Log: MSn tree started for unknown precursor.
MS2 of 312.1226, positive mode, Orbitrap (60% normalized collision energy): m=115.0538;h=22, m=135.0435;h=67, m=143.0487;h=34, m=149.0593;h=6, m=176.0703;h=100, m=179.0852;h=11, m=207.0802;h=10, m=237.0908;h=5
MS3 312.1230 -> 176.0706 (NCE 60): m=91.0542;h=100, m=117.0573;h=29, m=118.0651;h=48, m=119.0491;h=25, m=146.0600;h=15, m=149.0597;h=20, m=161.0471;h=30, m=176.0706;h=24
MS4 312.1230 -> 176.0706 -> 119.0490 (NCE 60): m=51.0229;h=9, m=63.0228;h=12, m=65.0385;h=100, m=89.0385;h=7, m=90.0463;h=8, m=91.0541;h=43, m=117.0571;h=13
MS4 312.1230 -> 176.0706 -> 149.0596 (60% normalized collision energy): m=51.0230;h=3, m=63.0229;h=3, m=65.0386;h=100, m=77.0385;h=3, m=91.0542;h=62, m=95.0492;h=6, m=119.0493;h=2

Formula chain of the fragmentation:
C18H18NO4+ -(C8H8O2)-> C10H10NO2+ -(C2H3NO)-> C8H7O+
C18H18NO4+ -(C8H8O2)-> C10H10NO2+ -(CHN)-> C9H9O2+
1. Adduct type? [M+H]+
2. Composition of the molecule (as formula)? C18H17NO4
3. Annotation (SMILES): c1cc2c(cc1CC1NCCc3cc4c(cc31)OCO4)OCO2
